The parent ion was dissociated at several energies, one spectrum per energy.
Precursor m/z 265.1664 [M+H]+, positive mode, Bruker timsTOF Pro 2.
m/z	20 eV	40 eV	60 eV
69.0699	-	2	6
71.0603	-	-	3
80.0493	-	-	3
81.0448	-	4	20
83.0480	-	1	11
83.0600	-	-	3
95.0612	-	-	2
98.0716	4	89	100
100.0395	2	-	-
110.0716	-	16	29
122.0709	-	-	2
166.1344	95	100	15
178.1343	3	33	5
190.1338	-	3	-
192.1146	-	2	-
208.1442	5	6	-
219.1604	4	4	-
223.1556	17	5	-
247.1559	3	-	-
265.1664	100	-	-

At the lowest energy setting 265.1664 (C13H21N4O2+) is the base peak; at the highest, 98.0716 (C4H8N3+) is.
Label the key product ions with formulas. 223.1556 C11H19N4O+, 178.1343 C10H16N3+, 166.1344 C9H16N3+, 110.0716 C5H8N3+, 98.0716 C4H8N3+, 81.0448 C4H5N2+. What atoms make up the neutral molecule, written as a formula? C13H20N4O2. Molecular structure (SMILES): CC(=O)NCC(=O)Nc1cc(C2CCCC2)nn1C.
